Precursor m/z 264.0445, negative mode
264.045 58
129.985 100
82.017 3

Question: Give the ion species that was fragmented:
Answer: [M-H]-
Question: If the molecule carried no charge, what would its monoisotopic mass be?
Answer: 265.0521
Question: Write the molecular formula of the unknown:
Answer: C11H11N3O3S
Question: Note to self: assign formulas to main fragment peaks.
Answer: 129.985 C3H2N2O2S-
Question: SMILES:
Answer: O=S(=O)(c1cn[nH]c1)N1CCOc2ccccc21
Question: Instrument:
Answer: Bruker timsTOF Pro 2
Question: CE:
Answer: 20 eV
Question: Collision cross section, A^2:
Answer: 151.9
